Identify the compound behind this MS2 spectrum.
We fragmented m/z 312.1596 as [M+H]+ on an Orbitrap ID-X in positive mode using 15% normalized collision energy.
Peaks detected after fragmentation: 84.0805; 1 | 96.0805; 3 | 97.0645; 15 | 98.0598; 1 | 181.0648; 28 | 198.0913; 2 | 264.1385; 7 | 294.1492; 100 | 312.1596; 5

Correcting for [M+H]+, the parent compound comes out at 312.1596 - 1.0073 = 311.1523 Da.
For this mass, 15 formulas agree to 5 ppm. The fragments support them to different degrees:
C10H23FN5O3P +0.2 ppm, 100%
C11H23ClFN5O2 -0.3 ppm, 81%
C19H21NO3 +0.6 ppm, 100%
C9H19F2N7O3 +1.9 ppm, 100%
Rather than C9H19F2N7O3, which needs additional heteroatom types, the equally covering C19H21NO3 is selected (+0.6 ppm, RDBE 10).
Fragment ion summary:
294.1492 C19H20NO2+, loss of water (H2O)
264.1385 C18H18NO+, loss of CH4O2
181.0648 C13H9O+, loss of C6H13NO2
97.0645 C6H9O+, loss of C13H13NO2
96.0805 C6H10N+, loss of C13H12O3
Suggested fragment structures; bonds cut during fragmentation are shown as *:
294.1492 *C1(CNC(=O)c2ccc(-c3ccccc3)cc2)CCOCC1
181.0648 *C(=O)c1ccc(-c2ccccc2)cc1
97.0645 *CC1(*)CCOCC1
Formula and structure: C19H21NO3; O=C(NCC1(O)CCOCC1)c1ccc(-c2ccccc2)cc1
